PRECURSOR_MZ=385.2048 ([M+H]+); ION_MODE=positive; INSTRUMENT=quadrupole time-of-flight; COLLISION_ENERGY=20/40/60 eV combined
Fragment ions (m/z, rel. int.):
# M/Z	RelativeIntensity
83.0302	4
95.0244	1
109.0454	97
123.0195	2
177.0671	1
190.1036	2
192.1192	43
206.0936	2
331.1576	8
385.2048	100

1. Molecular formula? C21H25FN4O2
2. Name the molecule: 5-(cyclopropylmethoxy)-N-{1-[(2-fluorophenyl)methyl]piperidin-4-yl}pyrazine-2-carboxamide
3. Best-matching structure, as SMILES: O=C(NC1CCN(Cc2ccccc2F)CC1)c1cnc(OCC2CC2)cn1
